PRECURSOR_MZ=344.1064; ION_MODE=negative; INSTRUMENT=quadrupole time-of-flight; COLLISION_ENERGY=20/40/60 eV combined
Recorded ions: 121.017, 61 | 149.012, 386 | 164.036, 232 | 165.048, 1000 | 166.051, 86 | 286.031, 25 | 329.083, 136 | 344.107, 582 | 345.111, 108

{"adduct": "[M-H]-", "neutral_mass": "345.1132", "precursor_ion": "C19H19ClNO3-", "fragments": "329.083 C18H16ClNO3-, 165.048 C10H10Cl-, 164.036 C8H6NO3-", "neutral_losses": "CH3 (a methyl radical) to 329.083", "formula": "C19H20ClNO3", "rdbe": "10", "groups": "amide, methoxy, benzene ring, aryl chloride", "smiles": "COc1ccc(NC(=O)C2(c3cccc(Cl)c3)CCC2)cc1OC"}
